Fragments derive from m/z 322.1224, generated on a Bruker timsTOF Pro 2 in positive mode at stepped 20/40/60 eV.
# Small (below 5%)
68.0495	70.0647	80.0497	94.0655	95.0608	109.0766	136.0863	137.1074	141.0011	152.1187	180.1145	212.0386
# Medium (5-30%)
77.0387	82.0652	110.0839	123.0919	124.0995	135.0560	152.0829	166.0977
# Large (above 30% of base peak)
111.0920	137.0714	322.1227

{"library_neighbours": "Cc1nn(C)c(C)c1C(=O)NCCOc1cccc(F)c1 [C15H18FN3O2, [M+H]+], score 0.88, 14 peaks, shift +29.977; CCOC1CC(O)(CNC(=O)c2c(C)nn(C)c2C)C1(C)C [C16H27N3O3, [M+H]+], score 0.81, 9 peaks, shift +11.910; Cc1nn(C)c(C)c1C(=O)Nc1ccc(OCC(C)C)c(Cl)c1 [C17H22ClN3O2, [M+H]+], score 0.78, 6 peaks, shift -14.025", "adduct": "[M+H]+", "neutral_mass": "321.1147", "formula": "C15H19N3O3S", "precursor_ion": "C15H20N3O3S+", "diagnostic_ions": "77.0387 = phenyl", "smiles": "Cn1nc(C)c(C(=O)NCCS(=O)(=O)c2ccccc2)c1C", "name": "N-[2-(benzenesulfonyl)ethyl]-1,3,5-trimethyl-1H-pyrazole-4-carboxamide"}
